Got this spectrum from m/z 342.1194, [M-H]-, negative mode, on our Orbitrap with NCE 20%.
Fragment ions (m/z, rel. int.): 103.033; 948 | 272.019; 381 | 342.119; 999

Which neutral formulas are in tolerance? C10H26N5O2PS2 (+0.4 ppm), C16H25NO3S2 (-2.6 ppm), C14H16F3N5O2 (+3.1 ppm), C14H19F2N5OS (-3.4 ppm); 30 CHNOPSFCl formulas within 5 ppm
Neutral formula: C16H25NO3S2
